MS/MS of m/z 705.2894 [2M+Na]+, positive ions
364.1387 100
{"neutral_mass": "341.1488", "formula": "C17H19N5O3", "fragments": "364.1387 C17H19N5NaO3+", "instrument": "Bruker timsTOF Pro 2", "collision_energy": "20/40/60 eV combined", "ccs": "264.1"}
